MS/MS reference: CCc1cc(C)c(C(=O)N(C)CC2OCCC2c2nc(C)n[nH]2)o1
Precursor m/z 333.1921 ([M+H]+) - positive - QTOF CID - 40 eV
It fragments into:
137.0600 / 100% C8H9O2+
166.0979 / 24% C8H12N3O+
136.0873 / 15% C7H10N3+
164.0824 / 12% C8H10N3O+
124.0874 / 7% C6H10N3+
138.1029 / 4% C7H12N3+
